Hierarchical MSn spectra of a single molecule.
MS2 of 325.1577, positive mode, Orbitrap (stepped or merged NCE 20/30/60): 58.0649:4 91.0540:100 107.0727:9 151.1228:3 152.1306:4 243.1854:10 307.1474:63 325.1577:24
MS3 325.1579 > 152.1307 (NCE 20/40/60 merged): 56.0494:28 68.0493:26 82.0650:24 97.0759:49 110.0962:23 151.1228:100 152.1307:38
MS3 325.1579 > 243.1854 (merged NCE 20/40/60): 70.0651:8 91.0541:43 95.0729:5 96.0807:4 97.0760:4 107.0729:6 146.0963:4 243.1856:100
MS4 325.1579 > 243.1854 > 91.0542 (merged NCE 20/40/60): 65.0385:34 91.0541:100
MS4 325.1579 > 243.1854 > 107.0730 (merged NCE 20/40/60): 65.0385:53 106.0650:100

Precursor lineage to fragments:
C16H25N2O3S+ -(C7H9O3S)-> C9H16N2+
1. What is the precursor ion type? [M+H]+
2. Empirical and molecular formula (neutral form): C16H24N2O3S
3. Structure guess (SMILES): C(C(O)C1CC1)N1CCN(S(=O)(=O)Cc2ccccc2)CC1
